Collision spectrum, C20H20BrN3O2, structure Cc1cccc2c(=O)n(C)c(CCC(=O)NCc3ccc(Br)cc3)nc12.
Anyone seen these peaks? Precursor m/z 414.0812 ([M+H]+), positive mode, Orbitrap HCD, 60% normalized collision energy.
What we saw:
201.1023	999
229.0975	522
168.9649	310
146.0600	173
172.0757	85
68.0494	82
187.0871	30
173.0714	28
144.0810	27
